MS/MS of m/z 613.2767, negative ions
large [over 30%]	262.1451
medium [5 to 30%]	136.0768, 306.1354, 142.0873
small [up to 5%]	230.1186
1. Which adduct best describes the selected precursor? [2M-H]-
2. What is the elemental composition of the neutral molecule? C16H21NO5
3. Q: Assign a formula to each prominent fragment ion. 306.1354 C16H20NO5-; 262.1451 C15H20NO3-; 142.0873 C7H12NO2-; 136.0768 C8H10NO-
4. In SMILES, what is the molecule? COCc1cc(NC(=O)C2CCOC(C)C2)cc(C(=O)O)c1
5. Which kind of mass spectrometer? Bruker timsTOF Pro 2
6. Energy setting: 60 eV
7. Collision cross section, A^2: 261.9
